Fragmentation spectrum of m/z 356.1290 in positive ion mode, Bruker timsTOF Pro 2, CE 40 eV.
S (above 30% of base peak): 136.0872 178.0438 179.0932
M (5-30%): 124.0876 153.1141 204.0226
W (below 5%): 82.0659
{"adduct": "[M+H]+", "formula": "C16H17N7OS", "precursor_ion": "C16H18N7OS+", "groups": "urea, pyridine, thiazole", "smiles": "Cn1c(CNC(=O)Nc2nc(-c3cccnc3)cs2)nnc1C1CC1"}
